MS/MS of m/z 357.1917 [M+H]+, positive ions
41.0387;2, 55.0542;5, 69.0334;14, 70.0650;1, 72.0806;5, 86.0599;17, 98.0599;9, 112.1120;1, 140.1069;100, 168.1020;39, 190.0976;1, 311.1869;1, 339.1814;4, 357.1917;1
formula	C19H24N4O3
precursor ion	C19H25N4O3+
fragments	339.1814 C19H23N4O2+, 168.1020 C9H14NO2+, 140.1069 C8H14NO+, 98.0599 C5H8NO+, 86.0599 C4H8NO+, 72.0806 C4H10N+, 69.0334 C4H5O+, 55.0542 C4H7+
diagnostic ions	72.0806 = valine immonium
groups	amide; lactam; methoxy; benzene ring; pyrazole
smiles	COc1ccccc1-c1cc(NC(=O)C(C(C)C)N2CCCC2=O)n[nH]1
instrument	Orbitrap ID-X, MSn scans merged into one pseudo-MS2
collision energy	stepped or merged NCE 20/30/40/60
